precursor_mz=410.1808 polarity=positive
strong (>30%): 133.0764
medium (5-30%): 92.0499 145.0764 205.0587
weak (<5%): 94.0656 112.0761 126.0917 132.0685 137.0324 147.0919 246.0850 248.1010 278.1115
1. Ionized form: [M+H]+
2. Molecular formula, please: C19H22F3N5O2
3. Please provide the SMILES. COC1(c2nc(CC(F)(F)F)no2)CCN(Cc2cnc3ccc(C)cn23)CC1
4. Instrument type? Bruker timsTOF Pro 2
5. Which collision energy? 60 eV
6. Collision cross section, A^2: 198.1
